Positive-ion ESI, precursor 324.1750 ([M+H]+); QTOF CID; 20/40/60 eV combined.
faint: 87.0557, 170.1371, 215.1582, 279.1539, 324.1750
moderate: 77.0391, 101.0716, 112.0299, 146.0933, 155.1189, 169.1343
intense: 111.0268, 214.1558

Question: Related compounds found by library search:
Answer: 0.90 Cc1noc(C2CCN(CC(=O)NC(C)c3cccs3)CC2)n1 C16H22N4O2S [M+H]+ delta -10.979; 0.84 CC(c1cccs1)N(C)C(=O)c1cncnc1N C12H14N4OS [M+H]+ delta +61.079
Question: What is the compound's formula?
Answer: C16H25N3O2S
Question: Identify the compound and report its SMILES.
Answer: CC(c1cccs1)N(C)C(=O)CN(CC(N)=O)C1CCCC1
